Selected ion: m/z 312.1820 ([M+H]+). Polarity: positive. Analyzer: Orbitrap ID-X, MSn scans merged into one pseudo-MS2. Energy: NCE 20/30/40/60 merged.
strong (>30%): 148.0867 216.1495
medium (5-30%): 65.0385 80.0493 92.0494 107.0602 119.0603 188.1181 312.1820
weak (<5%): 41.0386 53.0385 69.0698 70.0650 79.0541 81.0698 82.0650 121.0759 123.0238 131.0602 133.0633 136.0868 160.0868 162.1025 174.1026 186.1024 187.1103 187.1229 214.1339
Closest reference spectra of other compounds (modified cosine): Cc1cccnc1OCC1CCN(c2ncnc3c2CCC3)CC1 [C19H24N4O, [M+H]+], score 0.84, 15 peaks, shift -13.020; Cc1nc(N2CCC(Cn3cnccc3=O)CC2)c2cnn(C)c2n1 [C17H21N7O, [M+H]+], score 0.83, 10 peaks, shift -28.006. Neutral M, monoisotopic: 311.1746. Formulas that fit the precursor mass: C17H21N5O (+0.4 ppm), C9H23ClFN9 (-0.6 ppm), C12H21F4N5 (+4.5 ppm), C16H25NO5 (+4.7 ppm); 10 CHNOPSFCl formulas within 5 ppm. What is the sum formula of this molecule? C17H21N5O. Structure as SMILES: O=c1ccncn1CC1CCN(c2ncnc3c2CCC3)CC1. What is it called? 3-[(1-{5H,6H,7H-cyclopenta[d]pyrimidin-4-yl}piperidin-4-yl)methyl]-3,4-dihydropyrimidin-4-one.
